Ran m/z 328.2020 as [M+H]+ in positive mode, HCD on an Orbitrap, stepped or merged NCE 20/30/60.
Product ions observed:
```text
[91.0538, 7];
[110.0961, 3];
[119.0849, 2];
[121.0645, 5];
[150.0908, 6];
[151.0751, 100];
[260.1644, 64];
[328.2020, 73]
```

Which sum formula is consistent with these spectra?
C19H25N3O2
Structural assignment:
COc1cc(CN2C3CCC2CC(n2cccn2)C3)cc(OC)c1
